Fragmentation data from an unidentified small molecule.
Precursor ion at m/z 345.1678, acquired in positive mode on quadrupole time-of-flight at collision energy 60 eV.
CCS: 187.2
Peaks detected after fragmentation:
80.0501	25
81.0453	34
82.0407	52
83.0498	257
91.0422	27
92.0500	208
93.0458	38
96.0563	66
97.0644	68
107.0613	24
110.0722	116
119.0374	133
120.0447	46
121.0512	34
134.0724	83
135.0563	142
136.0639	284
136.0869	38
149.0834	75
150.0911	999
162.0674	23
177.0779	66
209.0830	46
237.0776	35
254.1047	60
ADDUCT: [M+H]+
NEUTRAL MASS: 344.1597
FORMULA: C16H20N6O3
SMILES: COCc1nc2n(n1)CCCC2NC(=O)c1cc(C)c(C(N)=O)cn1
NAME: N2-[2-(methoxymethyl)-5H,6H,7H,8H-[1,2,4]triazolo[1,5-a]pyridin-8-yl]-4-methylpyridine-2,5-dicarboxamide
